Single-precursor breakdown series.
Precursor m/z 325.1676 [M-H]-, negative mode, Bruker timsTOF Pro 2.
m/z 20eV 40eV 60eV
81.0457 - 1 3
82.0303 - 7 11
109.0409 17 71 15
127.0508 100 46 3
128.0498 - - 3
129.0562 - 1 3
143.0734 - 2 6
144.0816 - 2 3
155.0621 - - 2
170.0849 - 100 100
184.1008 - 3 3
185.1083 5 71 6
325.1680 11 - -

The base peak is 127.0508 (C5H7N2O2-) when the collision energy is low and 170.0849 (C11H10N2-) when it is high.
FORMULA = C18H22N4O2
SMILES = Cc1cc(C)n(-c2ccc(CCNC(=O)C3CCC(=O)N3)cc2)n1
